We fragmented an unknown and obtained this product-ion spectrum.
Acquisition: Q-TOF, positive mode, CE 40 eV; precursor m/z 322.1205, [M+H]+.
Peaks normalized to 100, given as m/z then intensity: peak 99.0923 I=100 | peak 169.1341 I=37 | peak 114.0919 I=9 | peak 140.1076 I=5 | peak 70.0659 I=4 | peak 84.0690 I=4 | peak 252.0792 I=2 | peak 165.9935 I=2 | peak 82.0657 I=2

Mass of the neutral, [M+H]+ basis: 322.1205 - 1.0073 = 321.1132 Da
53 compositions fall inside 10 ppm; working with C13H18F3N3OS (+3.0 ppm; RDBE 5).
Breaking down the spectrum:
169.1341 C9H17N2O+, loss of C4H2F3NS
140.1076 C8H14NO+, loss of C5H5F3N2S
114.0919 C6H12NO+, loss of C7H7F3N2S
99.0923 C5H11N2+, loss of C8H8F3NOS
84.0690 C4H8N2+, loss of C9H11F3NOS
70.0659 C4H8N+, loss of C9H11F3N2OS
Fragment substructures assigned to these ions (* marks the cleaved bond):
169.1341 *CN1CCN(C(=O)C(C)C)CC1
140.1076 *CCN(CC*)C(=O)C(C)C
99.0923 *CN1CCN(*)CC1
84.0690 *N1CCN(*)CC1
Result: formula C13H18F3N3OS, SMILES CC(C)C(=O)N1CCN(Cc2nc(C(F)(F)F)cs2)CC1
